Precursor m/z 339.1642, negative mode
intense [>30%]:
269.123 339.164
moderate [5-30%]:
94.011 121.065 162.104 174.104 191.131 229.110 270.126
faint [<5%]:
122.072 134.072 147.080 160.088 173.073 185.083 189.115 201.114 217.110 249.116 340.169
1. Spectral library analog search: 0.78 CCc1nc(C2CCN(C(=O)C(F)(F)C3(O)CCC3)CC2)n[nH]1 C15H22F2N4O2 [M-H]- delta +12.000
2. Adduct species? [M-H]-
3. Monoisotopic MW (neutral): 340.1711
4. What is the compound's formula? C16H22F2N4O2
5. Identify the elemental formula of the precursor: C16H21F2N4O2-
6. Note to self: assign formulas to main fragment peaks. 269.123 C12H15F2N4O-; 217.110 C11H13N4O-; 191.131 C10H15N4-; 174.104 C10H12N3-; 162.104 C9H12N3-; 122.072 C6H8N3-; 94.011 C2H2F2NO-
7. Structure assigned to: 1-[3-(5-cyclopropyl-1H-1,2,4-triazol-3-yl)piperidin-1-yl]-2,2-difluoro-2-(1-hydroxycyclobutyl)ethan-1-one
8. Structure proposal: C(=O)(N1CCCC(c2n[nH]c(C3CC3)n2)C1)C(F)(F)C1(O)CCC1
9. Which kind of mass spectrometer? Bruker timsTOF Pro 2
10. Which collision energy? 20/40/60 eV combined
11. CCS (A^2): 176.8
